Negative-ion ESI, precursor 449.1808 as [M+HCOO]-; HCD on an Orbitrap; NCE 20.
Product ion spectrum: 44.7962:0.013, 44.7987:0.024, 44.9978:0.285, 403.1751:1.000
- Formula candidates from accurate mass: C21H23F3N4O (+0.5 ppm), C16H35ClFN2O2PS (-0.9 ppm), C17H28F4O6 (+1.0 ppm), C12H30Cl2N8O3 (+2.0 ppm), C16H34Cl2N2O5 (-4.7 ppm); 62 CHNOPSFCl formulas within 5 ppm
- Chemical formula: C21H23F3N4O
- What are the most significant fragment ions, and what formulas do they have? 403.1751 C21H22F3N4O-
- Please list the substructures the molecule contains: amide, benzene ring, piperidine, trifluoromethyl
- Connectivity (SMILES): c1ccc(C(F)(F)F)cc1C(=O)NC1CCN(c2cc3c(nn2)CCCC3)CC1
- What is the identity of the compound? N-[1-(5,6,7,8-tetrahydrocinnolin-3-yl)piperidin-4-yl]-3-(trifluoromethyl)benzamide
